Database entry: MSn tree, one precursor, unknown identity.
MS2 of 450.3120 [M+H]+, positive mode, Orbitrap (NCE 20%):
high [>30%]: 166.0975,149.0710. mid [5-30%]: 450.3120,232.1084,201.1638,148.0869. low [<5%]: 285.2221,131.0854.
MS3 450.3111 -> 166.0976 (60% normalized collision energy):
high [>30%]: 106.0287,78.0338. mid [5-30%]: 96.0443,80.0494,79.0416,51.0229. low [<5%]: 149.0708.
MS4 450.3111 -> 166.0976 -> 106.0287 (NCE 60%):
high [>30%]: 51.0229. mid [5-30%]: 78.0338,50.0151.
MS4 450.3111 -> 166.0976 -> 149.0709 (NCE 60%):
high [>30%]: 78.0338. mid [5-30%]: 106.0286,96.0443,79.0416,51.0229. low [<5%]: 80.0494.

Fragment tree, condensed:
C28H40N3O2+ -(C20H28O)-> C8H12N3O+ -(C2H8N2)-> C6H4NO+
C28H40N3O2+ -(C20H28O)-> C8H12N3O+ -(H3N)-> C8H9N2O+
{"formula": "C28H39N3O2", "smiles": "CCC=CCC=CCC=CCC=CCC=CCCCC(=O)NCCNC(=O)c1cccnc1", "name": "Nicodicosapent"}
